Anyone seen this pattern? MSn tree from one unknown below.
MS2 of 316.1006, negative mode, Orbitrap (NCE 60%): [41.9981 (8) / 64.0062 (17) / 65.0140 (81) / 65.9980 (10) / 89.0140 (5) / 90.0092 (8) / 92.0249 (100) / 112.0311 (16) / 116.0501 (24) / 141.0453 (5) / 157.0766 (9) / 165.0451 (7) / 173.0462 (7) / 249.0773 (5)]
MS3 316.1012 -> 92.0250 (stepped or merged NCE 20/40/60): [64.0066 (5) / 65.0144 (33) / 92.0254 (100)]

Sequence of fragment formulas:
C15H12F2N5O- -(C11H10F2N2O)-> C4H2N3-
ADDUCT	[M-H]-
FORMULA	C15H13F2N5O
SMILES	c1(-n2cc(C(=O)Nc3cnn(C(F)F)c3)c(C)n2)ccccc1
